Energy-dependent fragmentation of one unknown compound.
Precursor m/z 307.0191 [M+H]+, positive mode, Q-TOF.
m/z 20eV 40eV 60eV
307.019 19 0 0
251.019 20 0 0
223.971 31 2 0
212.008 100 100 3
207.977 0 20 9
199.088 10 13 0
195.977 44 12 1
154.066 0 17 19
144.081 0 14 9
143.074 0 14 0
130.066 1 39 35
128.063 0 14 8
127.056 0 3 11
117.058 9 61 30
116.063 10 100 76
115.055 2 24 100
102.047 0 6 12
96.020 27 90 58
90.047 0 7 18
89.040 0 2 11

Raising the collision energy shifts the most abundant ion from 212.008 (C9H11BrN+) to 115.055 (C9H7+).
fragments	223.971 C9H7BrNO+, 212.008 C9H11BrN+, 207.977 C9H7BrN+, 195.977 C8H7BrN+, 144.081 C10H10N+, 143.074 C10H9N+, 130.066 C9H8N+, 116.063 C9H8+
formula	C12H11BrN4O
smiles	O=C(NC1(c2cccc(Br)c2)CC1)c1c[nH]nn1
